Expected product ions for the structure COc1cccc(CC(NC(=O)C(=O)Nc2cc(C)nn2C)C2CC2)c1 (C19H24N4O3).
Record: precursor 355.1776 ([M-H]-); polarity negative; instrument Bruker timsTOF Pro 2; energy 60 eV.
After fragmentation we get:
ion at 95.049, 100 = C6H7O-
ion at 106.043, 34 = C5H4N3-
ion at 108.057, 15 = C5H6N3-
ion at 110.072, 56 = C5H8N3-
Collision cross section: 190.9
